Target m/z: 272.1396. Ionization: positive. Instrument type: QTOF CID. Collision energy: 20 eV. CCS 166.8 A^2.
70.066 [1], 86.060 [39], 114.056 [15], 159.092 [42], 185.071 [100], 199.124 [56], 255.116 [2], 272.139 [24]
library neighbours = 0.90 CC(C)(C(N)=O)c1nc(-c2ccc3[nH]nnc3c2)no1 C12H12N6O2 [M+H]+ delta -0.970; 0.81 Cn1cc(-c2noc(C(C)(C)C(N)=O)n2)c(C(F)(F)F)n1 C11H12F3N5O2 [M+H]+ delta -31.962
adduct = [M+H]+
candidate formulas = C7H19ClFN7O (-0.1 ppm), C15H17N3O2 (+0.9 ppm), C13H22NO3P (-5.2 ppm); 20 CHNOPSFCl formulas within 10 ppm
formula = C15H17N3O2
fragments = 199.124 C13H15N2+, 185.071 C11H9N2O+, 159.092 C10H11N2+, 86.060 C4H8NO+
name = 2-[3-(2,3-dihydro-1H-inden-5-yl)-1,2,4-oxadiazol-5-yl]-2-methylpropanamide
smiles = CC(C)(C(N)=O)c1nc(-c2ccc3c(c2)CCC3)no1
